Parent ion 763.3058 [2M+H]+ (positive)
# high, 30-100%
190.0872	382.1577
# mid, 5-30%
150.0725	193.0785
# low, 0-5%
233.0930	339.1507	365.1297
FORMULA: C21H20FN3O3
PRECURSOR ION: C42H41F2N6O6+
FRAGMENTS: 339.1507 C20H20FN2O2+
GROUPS: amide; carbamate; benzene ring; indole; aryl fluoride
SMILES: Cc1c(F)ccc2[nH]c(C(=O)NC(C)c3cccc(N4CCOC4=O)c3)cc12
INSTRUMENT: Bruker timsTOF Pro 2
COLLISION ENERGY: 40 eV
CCS: 261.7
